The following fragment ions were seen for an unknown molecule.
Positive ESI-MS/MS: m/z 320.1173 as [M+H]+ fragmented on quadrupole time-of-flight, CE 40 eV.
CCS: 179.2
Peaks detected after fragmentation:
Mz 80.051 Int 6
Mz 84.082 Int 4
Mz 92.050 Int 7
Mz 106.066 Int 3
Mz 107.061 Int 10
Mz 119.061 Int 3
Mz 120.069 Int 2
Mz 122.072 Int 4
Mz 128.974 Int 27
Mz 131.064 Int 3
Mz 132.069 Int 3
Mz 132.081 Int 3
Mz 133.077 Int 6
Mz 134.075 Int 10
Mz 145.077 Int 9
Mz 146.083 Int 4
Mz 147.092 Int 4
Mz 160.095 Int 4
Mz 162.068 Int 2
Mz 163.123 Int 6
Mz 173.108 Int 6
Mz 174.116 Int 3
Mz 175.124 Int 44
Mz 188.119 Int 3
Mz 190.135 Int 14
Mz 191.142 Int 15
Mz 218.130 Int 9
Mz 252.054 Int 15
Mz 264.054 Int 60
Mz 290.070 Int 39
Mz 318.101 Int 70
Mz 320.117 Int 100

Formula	C16H18ClN3O2
Smiles	c1(Cl)ccc(C(=O)NCc2ccnc(N3CCCCC3)c2)o1
Name	5-chloro-N-{[2-(piperidin-1-yl)pyridin-4-yl]methyl}furan-2-carboxamide
